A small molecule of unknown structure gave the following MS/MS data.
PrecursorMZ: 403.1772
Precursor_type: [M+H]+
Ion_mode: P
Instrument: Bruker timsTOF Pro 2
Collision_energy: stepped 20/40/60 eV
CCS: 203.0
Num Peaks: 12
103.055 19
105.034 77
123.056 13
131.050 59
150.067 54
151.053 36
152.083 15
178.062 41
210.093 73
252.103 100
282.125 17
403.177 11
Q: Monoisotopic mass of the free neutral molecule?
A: 402.1692
Q: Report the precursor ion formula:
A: C23H23N4O3+
Q: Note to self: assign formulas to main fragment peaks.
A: 282.125 C16H16N3O2+, 252.103 C16H14NO2+, 210.093 C14H12NO+, 178.062 C8H8N3O2+, 150.067 C7H8N3O+, 131.050 C9H7O+, 105.034 C7H5O+, 103.055 C8H7+
Q: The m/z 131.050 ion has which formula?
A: C9H7O+
Q: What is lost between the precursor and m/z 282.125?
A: C7H7NO
Q: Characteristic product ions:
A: 105.034 = benzoyl
Q: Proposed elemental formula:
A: C23H22N4O3
Q: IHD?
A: 15
Q: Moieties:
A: amide; benzene ring; pyrimidine
Q: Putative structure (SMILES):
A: O=C(NC(CC(=O)N1CCc2nc[nH]c(=O)c2C1)c1ccccc1)c1ccccc1
